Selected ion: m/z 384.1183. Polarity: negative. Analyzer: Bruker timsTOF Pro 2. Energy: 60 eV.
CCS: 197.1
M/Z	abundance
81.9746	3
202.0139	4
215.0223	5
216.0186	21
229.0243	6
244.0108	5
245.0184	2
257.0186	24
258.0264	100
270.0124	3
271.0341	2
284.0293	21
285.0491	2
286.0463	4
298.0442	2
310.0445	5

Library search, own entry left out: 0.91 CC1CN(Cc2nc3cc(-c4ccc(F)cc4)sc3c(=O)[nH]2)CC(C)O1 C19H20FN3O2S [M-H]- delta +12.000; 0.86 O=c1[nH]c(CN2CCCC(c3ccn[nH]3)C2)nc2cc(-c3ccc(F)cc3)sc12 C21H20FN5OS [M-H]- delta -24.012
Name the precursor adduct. [M-H]-
Q: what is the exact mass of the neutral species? 385.1260
Which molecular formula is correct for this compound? C20H20FN3O2S
Which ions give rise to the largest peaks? 258.0264 C13H7FN2OS-; 257.0186 C13H6FN2OS-; 229.0243 C12H6FN2S-
Anyone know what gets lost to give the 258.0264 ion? C7H12NO
What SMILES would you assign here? c1(-c2cc3nc(CN4CCOC5CCCC54)[nH]c(=O)c3s2)ccc(F)cc1
